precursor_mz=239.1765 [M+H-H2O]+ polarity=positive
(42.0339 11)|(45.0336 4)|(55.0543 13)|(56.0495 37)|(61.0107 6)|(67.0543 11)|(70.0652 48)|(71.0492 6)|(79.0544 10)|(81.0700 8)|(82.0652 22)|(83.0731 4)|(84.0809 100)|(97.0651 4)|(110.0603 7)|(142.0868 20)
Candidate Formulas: C13H24N2O3 (+4.3 ppm)
Formula: C13H24N2O3
Precursor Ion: C13H23N2O2+
Fragments: 142.0868 C7H12NO2+, 84.0809 C5H10N+, 82.0652 C5H8N+, 70.0652 C4H8N+, 56.0495 C3H6N+
Diagnostic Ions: 84.0809 = tetrahydropyridinium (piperidine type)
Smiles: COC1CCCN(C(=O)NCCC2(O)CCC2)C1
Instrument: Orbitrap ID-X
Collision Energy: NCE 60%
